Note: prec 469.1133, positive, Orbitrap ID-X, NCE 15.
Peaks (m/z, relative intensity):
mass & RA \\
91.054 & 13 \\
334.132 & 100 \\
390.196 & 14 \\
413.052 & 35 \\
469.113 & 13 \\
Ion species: [M+H]+. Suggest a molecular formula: C21H26BrFN2O4. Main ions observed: 413.052 C17H19BrFN2O4+; 390.196 C21H27FN2O4+; 334.132 C17H19FN2O4+; 91.054 C7H7+. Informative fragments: 91.054 = benzyl/tropylium. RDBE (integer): 9. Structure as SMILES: CC(C)(C)OC(=O)Nc1cc(Br)c(NCC(O)COCc2ccccc2)cc1F. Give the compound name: (R)-tert-butyl (4-((3-(benzyloxy)-2-hydroxypropyl)aMino)-5-broMo-2-fluorophenyl)carbaMate.
